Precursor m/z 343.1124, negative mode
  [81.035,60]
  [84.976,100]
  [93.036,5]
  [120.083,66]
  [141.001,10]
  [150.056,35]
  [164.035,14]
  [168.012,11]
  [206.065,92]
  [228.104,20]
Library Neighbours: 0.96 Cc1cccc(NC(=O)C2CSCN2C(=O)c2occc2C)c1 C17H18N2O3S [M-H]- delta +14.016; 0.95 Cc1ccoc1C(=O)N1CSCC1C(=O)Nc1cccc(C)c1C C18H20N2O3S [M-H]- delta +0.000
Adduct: [M-H]-
Formula: C18H20N2O3S
Precursor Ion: C18H19N2O3S-
Fragments: 206.065 C11H12NOS-; 150.056 C8H8NO2-; 120.083 C8H10N-; 84.976 C3HOS-; 81.035 C5H5O-
Smiles: Cc1ccc(C(=O)N2CSCC2C(=O)Nc2cccc(C)c2C)o1
Instrument: Bruker timsTOF Pro 2
Collision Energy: 40 eV
Ccs: 184.0
